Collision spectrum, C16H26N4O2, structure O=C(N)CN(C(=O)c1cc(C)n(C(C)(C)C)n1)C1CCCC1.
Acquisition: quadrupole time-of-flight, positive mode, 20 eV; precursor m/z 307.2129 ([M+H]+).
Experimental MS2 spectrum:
strong (>30%): 206.1295 [C11H16N3O+] 290.1866 [C16H24N3O2+]
medium (5-30%): 109.0402 [C5H5N2O+] 165.1029 [C9H13N2O+] 234.1237 [C12H16N3O2+]
weak (<5%): 138.0663 222.1243 [C11H16N3O2+] 262.1901 [C15H24N3O+]
